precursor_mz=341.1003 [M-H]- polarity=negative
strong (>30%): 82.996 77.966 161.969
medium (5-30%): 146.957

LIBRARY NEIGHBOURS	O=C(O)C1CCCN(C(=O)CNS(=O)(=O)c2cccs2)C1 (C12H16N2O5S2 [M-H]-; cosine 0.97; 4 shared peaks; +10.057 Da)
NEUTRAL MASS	342.1072
FORMULA	C15H22N2O3S2
FRAGMENTS	161.969 C4H4NO2S2-, 82.996 C4H3S-, 77.966 NO2S-
SMILES	CC(C)(C)C1=CCN(C(=O)CNS(=O)(=O)c2cccs2)CC1
INSTRUMENT	Bruker timsTOF Pro 2
COLLISION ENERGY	60 eV
CCS	184.0
